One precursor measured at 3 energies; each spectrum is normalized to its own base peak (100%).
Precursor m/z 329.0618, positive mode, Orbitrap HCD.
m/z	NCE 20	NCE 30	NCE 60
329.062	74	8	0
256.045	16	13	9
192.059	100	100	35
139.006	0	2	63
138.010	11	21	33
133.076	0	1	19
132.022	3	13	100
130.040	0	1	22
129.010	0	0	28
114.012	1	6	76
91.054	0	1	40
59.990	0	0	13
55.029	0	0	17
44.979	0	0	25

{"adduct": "[M+H]+", "formula": "C16H13ClN4S", "smiles": "c1cccc(C2Nn3c(Cc4ccccc4)nnc3S2)c1Cl"}
